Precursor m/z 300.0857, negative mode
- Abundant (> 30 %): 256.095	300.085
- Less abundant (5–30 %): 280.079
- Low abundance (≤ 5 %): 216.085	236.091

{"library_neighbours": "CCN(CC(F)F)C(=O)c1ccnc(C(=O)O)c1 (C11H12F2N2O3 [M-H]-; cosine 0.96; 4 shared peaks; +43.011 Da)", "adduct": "[M-H]-", "candidate_formulas": "C10H20ClNO7 (+0.5 ppm), C14H14F3NO3 (+1.3 ppm), C10H24NO3PS2 (-1.8 ppm), C17H16FNOS (-2.3 ppm), C12H14ClF2N5 (+8.0 ppm); 44 CHNOPSFCl formulas within 10 ppm", "formula": "C14H14F3NO3", "fragments": "280.079 C14H12F2NO3-, 256.095 C13H13F3NO-", "neutral_losses": "FH (hydrogen fluoride) to 280.079, CO2 (carbon dioxide) to 256.095", "name": "3-(4,4-difluorocyclohexaneamido)-4-fluorobenzoic acid", "smiles": "O=C(O)c1ccc(F)c(NC(=O)C2CCC(F)(F)CC2)c1", "instrument": "Bruker timsTOF Pro 2", "collision_energy": "20 eV", "ccs": "174.1"}
